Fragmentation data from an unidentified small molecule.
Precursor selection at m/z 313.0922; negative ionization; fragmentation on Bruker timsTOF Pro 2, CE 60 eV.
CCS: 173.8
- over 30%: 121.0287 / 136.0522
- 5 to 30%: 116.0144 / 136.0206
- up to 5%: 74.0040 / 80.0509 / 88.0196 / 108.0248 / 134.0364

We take [M-H]-, so the intact neutral weighs 313.0922 + 1.0073 = 314.0995 Da.
Elemental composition C13H13F3N4O2 (+1.3 ppm, RDBE 8), picked from 55 formulas within 10 ppm.
Sub-formulas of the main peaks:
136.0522 C6H6N3O-, loss of C7H6F3NO
136.0206 C7H3FNO-, loss of C6H9F2N3O
121.0287 C7H5O2-, loss of C6H7F3N4
116.0144 C7H2NO-, loss of C6H10F3N3O
88.0196 C6H2N-, loss of C7H10F3N3O2
Hence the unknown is CCc1cc(NC(=O)c2cccc(OCC(F)(F)F)n2)[nH]n1, corresponding to C13H13F3N4O2.
